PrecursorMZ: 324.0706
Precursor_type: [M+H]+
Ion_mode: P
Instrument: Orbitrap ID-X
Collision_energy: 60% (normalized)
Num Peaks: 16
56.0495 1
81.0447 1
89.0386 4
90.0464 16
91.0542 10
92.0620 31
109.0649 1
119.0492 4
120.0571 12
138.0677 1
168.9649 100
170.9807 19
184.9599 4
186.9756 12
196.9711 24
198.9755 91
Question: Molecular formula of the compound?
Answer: C14H18BrN3O
Question: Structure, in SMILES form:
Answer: c1cncn1CCCNCc1cc(Br)ccc1OC
Question: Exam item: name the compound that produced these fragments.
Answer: N-(5-bromo-2-methoxybenzyl)-N-[3-(1H-imidazol-1-yl)propyl]amine
